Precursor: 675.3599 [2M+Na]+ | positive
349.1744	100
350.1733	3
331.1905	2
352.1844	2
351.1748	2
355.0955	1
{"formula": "C16H26N2O5", "fragments": "349.1744 C16H26N2NaO5+", "instrument": "Bruker timsTOF Pro 2", "collision_energy": "40 eV", "ccs": "248.3"}
